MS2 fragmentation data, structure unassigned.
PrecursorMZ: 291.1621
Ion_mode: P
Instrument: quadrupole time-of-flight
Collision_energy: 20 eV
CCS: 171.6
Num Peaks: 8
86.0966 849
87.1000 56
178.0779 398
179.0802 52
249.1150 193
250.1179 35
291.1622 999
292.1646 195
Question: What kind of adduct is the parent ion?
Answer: [M+H]+
Question: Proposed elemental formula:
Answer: C15H19FN4O
Question: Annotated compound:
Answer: N-[1-(2-fluorophenyl)-1H-pyrazol-4-yl]-2-[methyl(propan-2-yl)amino]acetamide
Question: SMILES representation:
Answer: C(=O)(CN(C)C(C)C)Nc1cnn(-c2ccccc2F)c1
